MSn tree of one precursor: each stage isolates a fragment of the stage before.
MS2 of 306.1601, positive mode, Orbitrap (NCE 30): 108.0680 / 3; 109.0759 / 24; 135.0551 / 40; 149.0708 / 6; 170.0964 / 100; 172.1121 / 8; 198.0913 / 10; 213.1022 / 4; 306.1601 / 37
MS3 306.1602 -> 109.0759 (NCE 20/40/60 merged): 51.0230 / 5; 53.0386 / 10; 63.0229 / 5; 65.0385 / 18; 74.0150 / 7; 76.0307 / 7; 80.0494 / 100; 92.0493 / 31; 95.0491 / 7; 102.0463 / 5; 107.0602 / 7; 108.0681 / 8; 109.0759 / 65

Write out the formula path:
C19H20N3O+ -(C13H11NO)-> C6H9N2+
ADDUCT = [M+H]+
FORMULA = C19H19N3O
NAME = 2-[1-(4-METHYLPHENYL)-1H-PYRROL-2-YL]-N-[(PYRIDIN-4-YL)METHYL]ACETAMIDE
SMILES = Cc1ccc(-n2cccc2CC(=O)NCc2ccncc2)cc1
